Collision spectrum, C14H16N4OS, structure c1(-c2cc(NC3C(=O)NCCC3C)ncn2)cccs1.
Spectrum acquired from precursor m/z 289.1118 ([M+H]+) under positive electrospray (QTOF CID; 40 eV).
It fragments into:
s 30-100%: m/z 178.044 [C8H8N3S+]
m 5-30%: m/z 84.081 [C5H10N+] / 110.006 / 151.033 / 180.041
w 0-5%: m/z 134.006 / 244.091 [C13H14N3S+] / 289.112 [C14H17N4OS+]
Ion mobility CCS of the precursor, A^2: 167.9
